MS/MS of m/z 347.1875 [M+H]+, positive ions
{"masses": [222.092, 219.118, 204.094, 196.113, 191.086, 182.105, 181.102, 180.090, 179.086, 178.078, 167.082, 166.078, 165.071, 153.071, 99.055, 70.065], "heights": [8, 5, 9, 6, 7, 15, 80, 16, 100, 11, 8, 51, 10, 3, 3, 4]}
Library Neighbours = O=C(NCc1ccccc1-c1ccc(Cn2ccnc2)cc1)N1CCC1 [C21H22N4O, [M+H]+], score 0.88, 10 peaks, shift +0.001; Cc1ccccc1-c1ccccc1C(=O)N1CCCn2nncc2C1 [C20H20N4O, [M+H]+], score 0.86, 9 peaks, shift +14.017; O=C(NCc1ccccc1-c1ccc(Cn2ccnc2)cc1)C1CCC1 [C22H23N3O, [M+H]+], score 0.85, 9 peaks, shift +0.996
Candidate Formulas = C10H27FN6O4S (+1.1 ppm), C21H22N4O (+2.5 ppm), C17H30O5S (-3.4 ppm), C15H27ClN4O3 (+8.8 ppm), C14H29ClF2N2O3 (-9.4 ppm); 43 CHNOPSFCl formulas within 10 ppm
Formula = C21H22N4O
Groups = urea; benzene ring; imidazole
Smiles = O=C(NCc1ccccc1-c1ccc(Cn2ccnc2)cc1)NC1CC1
Instrument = Bruker timsTOF Pro 2
Collision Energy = 40 eV
Ccs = 181.7
